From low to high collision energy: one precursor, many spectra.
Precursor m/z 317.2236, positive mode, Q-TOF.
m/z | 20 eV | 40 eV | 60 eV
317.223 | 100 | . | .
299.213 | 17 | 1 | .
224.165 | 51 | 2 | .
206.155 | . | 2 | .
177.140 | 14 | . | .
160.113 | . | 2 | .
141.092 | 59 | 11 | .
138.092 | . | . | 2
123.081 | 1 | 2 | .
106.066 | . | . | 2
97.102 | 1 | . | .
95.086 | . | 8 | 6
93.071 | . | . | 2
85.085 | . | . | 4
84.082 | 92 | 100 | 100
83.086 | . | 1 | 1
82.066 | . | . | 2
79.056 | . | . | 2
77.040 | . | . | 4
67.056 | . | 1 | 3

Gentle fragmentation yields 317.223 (C19H29N2O2+) as the main ion, while stronger fragmentation makes 84.082 (C5H10N+) the main ion.
Question: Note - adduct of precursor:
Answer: [M+H]+
Question: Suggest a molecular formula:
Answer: C19H28N2O2
Question: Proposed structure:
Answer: CCC1CC(C(=O)N2CCCC(Nc3ccccc3)C2)CCO1
